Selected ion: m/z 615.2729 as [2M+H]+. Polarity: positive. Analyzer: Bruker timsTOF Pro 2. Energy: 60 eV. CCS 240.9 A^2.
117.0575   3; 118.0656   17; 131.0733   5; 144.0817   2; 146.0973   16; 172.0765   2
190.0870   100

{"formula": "C18H17N3O2", "fragments": "190.0870 C11H12NO2+; 146.0973 C10H12N+; 131.0733 C9H9N+; 118.0656 C8H8N+; 117.0575 C8H7N+", "smiles": "CC(Nc1cccc(C#N)c1)c1cccc(N2CCOC2=O)c1"}
